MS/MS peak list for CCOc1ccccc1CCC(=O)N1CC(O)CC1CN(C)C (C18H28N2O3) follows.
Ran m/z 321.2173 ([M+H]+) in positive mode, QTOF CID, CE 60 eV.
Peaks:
**LARGE [> 30 %]** 91.0549
**MEDIUM [5–30 %]** 77.0389, 79.0546, 82.0654, 100.0765, 105.0707, 107.0499, 107.0866, 115.0556, 117.0707, 135.0815
**SMALL [≤ 5 %]** 65.0388, 103.0549, 121.0657, 141.0788, 149.0605
CCS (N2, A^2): 173.2
